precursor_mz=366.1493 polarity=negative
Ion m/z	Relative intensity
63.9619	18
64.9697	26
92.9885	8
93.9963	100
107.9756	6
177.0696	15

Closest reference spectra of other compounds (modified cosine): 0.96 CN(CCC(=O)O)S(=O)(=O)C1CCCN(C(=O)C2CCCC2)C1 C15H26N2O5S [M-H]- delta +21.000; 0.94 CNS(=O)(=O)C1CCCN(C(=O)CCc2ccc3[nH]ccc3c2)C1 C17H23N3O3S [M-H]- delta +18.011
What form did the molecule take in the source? [M-H]-
Molecular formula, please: C17H25N3O4S
Best-matching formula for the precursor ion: C17H24N3O4S-
Formula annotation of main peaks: 177.0696 C6H13N2O2S-; 93.9963 CH4NO2S-; 92.9885 CH3NO2S-; 64.9697 HO2S-; 63.9619 O2S-
Molecular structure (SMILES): C1(NC(=O)N2CCC(S(=O)(=O)NC)CC2)COc2c(C)cccc2C1
Instrument: Orbitrap ID-X
Energy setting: NCE 60%
